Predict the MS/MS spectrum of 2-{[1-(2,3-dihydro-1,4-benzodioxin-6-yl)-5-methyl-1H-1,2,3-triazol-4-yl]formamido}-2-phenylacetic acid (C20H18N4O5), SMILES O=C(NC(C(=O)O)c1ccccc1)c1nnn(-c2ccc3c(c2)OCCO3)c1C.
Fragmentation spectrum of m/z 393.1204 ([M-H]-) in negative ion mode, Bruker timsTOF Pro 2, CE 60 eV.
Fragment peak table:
+++ > 30 %: m/z 122.024, 132.046 [C8H6NO-], 160.041 [C9H6NO2-]
++ 5–30 %: m/z 91.019 [C6H3O-], 115.041, 120.043, 121.030 [C7H5O2-], 134.026, 144.048, 147.009, 188.037
Collision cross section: 223.4
